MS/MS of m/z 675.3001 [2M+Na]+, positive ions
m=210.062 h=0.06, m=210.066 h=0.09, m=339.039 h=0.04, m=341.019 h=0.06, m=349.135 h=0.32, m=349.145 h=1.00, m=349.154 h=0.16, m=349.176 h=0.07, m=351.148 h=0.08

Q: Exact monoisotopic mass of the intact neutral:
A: 326.1543
Q: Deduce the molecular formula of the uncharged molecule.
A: C18H19FN4O
Q: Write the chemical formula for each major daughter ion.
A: 210.062 C10H9N3NaO+
Q: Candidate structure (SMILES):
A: Cc1ccn2cc(CNC(=O)NCCc3ccc(F)cc3)nc2c1
Q: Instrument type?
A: Bruker timsTOF Pro 2
Q: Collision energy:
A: 20/40/60 eV combined
Q: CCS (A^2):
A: 247.2
